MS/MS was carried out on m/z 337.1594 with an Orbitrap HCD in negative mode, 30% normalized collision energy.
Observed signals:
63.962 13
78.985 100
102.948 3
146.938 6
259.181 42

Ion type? [M-H]-
Ion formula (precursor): C17H25N2O3S-
Which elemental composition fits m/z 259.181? C16H23N2O-
Product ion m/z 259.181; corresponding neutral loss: CH2O2S
Chemical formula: C17H26N2O3S
Identify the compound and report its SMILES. CC(NC(=O)CN(C1CCCCC1)S(C)(=O)=O)c1ccccc1
